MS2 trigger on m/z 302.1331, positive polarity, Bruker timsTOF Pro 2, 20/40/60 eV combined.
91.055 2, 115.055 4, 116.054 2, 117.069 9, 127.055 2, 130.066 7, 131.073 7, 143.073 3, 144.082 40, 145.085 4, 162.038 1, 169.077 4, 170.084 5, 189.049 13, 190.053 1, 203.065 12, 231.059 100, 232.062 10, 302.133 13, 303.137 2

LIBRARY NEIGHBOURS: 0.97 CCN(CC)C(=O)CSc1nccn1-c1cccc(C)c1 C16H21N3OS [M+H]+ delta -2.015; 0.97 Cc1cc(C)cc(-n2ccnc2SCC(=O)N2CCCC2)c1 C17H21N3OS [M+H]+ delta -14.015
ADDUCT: [M+H]+
CANDIDATE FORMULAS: C16H19N3OS (+3.1 ppm), C10H21F2N3O3S (-4.5 ppm), C17H20NO2P (+8.8 ppm); 31 CHNOPSFCl formulas within 10 ppm
FORMULA: C16H19N3OS
RDBE: 9
NAME: 2-{[1-(3-methylphenyl)-1H-imidazol-2-yl]sulfanyl}-1-(pyrrolidin-1-yl)ethan-1-one
SMILES: C1CCCN1C(=O)CSc1nccn1-c1cccc(C)c1
